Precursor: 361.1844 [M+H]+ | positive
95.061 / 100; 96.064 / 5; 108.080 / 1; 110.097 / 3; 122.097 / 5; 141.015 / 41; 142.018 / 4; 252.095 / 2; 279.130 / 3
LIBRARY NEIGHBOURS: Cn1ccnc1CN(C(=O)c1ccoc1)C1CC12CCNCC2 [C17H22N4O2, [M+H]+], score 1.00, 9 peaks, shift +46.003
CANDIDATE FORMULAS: C19H22F2N4O (+2.7 ppm), C19H30F2S2 (+4.0 ppm), C15H31Cl2FN2O2 (+6.8 ppm), C18H24N4O4 (-7.3 ppm), C14H25FN6O2S (+7.6 ppm); 59 CHNOPSFCl formulas within 10 ppm
FORMULA: C19H22F2N4O
GROUPS: amide; secondary amine; benzene ring; piperidine; imidazole; aryl fluoride
SMILES: Cn1ccnc1CN(C(=O)c1ccc(F)cc1F)C1CC12CCNCC2
INSTRUMENT: Bruker timsTOF Pro 2
COLLISION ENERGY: 40 eV
CCS: 180.5
